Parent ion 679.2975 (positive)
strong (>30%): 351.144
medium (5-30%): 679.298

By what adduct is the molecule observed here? [2M+Na]+
Q: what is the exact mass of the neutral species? 328.1535
Top-ranked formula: C17H20N4O3
Instrument: Bruker timsTOF Pro 2
Energy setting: stepped 20/40/60 eV
CCS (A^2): 244.8
